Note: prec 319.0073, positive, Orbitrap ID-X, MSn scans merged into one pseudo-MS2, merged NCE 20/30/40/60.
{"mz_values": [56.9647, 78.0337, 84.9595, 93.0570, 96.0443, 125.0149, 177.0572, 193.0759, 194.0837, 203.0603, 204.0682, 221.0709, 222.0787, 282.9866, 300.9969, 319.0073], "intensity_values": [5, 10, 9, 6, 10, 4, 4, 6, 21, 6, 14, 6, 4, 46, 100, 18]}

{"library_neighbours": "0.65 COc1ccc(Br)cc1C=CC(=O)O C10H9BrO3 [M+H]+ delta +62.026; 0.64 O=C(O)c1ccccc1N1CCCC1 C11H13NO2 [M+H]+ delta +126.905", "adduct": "[M+H]+", "formula": "C14H11BrN2O2", "fragments": "300.9969 C14H10BrN2O+, 282.9866 C14H8BrN2+, 221.0709 C14H9N2O+, 204.0682 C14H8N2+, 203.0603 C14H7N2+, 194.0837 C13H10N2+, 93.0570 C6H7N+, 78.0337 C5H4N+", "class": "Indoles and derivatives / Indolines", "smiles": "O=C1Nc2ccc(Br)cc2C1(O)Cc1ccccn1"}
